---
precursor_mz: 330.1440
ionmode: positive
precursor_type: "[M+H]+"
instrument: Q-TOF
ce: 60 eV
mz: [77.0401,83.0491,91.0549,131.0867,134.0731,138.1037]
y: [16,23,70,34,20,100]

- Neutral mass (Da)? 329.1376
- Identify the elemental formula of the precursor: C17H20N3O4+
- Main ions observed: 138.1037 C7H12N3+; 134.0731 C7H8N3+; 131.0867 C10H11+; 91.0549 C7H7+; 83.0491 C5H7O+; 77.0401 C6H5+
- Annotate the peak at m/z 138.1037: C7H12N3+
- m/z 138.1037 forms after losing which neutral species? C10H8O4
- What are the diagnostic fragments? 91.0549 = benzyl/tropylium; 77.0401 = phenyl
- State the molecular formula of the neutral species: C17H19N3O4
- Rings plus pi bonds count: 10
- What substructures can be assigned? carboxylic acid; amide; benzene ring
- Annotation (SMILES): c1cc(C(=O)NC(C)C(Cc2ccccc2)C(=O)O)nn(C)c1=O
